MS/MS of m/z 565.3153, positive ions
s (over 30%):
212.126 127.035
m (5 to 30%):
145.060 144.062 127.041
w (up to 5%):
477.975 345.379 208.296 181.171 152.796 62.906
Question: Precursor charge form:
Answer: [2M+H]+
Question: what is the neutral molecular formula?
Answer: C15H20F2N2O
Question: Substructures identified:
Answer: amide; secondary amine; benzene ring; aryl fluoride
Question: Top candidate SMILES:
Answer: CNCC(=O)N(Cc1cc(F)ccc1F)C1CCCC1
Question: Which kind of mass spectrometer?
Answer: Bruker timsTOF Pro 2
Question: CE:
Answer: 60 eV
Question: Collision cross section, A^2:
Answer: 231.2
